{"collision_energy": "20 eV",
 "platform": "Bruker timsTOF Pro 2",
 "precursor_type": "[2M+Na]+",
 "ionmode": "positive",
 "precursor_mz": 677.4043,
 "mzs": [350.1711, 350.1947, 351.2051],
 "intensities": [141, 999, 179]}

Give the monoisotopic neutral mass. 327.2059. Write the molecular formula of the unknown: C18H25N5O. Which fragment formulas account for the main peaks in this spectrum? 350.1947 C18H25N5NaO+.
